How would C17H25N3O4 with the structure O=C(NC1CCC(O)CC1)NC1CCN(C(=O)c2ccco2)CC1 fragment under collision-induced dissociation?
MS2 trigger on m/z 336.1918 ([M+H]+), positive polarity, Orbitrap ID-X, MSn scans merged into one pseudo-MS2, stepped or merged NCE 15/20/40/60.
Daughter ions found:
>30% | 95.0126, 178.0861, 195.1126
5-30% | 81.0696, 116.1067, 124.0391, 221.0920
